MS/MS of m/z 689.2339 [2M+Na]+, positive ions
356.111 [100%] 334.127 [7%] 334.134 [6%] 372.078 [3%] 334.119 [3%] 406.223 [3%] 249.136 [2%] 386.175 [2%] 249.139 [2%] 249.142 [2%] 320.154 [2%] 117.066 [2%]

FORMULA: C18H15N5O2
SMILES: Cn1ccnc1-c1cccc(NC(=O)c2cc(-c3ccco3)[nH]n2)c1
INSTRUMENT: Bruker timsTOF Pro 2
COLLISION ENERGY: 20/40/60 eV combined
CCS: 262.8
